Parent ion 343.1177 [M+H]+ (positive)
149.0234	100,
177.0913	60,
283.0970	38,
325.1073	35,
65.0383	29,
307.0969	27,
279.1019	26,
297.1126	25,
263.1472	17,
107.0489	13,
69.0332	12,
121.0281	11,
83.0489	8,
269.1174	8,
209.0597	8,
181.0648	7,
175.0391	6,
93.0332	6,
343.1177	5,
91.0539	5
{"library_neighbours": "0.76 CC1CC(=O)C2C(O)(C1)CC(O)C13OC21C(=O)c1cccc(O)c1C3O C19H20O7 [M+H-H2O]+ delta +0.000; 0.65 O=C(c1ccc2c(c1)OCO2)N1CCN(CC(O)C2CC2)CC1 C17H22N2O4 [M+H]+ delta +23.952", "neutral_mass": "342.1103", "formula": "C19H18O6", "fragments": "325.1073 C19H17O5+, 283.0970 C17H15O4+, 177.0913 C11H13O2+, 149.0234 C8H5O3+, 65.0383 C5H5+", "neutral_losses": "H2O (water) to 325.1073", "rdbe": "11", "groups": "ketone, phenol, alcohol, benzene ring, epoxide", "smiles": "C12=C(CC(C)CC1=O)C1OC1C1(O)C2C(=O)c2cccc(O)c2C1O", "instrument": "Orbitrap ID-X", "collision_energy": "stepped or merged NCE 15/20/60"}
